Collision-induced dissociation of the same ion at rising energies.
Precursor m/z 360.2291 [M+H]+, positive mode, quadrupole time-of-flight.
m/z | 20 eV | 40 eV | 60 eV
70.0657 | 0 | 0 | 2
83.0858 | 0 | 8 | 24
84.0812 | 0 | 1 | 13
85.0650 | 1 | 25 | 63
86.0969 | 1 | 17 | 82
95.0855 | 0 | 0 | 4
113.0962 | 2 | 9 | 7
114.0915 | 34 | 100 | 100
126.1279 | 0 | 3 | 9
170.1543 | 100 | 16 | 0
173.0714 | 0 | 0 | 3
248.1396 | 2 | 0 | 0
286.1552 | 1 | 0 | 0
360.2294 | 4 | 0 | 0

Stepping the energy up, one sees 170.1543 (C10H20NO+) lose its lead to 114.0915 (C6H12NO+).
What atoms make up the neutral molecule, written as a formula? C20H29N3O3
Elucidated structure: CCOc1ccc(-c2noc(CN(CC)C3CCOC(C)(C)C3)n2)cc1
